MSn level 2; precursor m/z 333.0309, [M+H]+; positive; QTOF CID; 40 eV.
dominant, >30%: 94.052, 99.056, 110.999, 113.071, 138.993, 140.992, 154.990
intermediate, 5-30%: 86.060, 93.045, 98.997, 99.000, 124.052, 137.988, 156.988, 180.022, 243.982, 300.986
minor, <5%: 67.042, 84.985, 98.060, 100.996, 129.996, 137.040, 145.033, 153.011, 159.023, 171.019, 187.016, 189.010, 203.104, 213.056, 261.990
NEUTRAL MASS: 332.0234
PRECURSOR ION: C12H14ClN2O5S+
FORMULA: C12H13ClN2O5S
SMILES: S(=O)(=O)(c1ccc(C(=O)O)c(Cl)c1)N1CN(C)C(=O)C1C
